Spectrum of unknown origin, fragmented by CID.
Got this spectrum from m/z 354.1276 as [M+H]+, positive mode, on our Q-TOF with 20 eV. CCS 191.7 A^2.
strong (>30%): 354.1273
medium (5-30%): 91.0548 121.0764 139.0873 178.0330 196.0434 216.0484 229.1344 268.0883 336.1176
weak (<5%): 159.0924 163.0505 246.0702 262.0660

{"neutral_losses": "H2O (water) to 336.1176", "formula": "C19H19N3O2S", "smiles": "c1(NC(=O)C2CCOC2c2cnn(Cc3ccccc3)c2)ccsc1"}
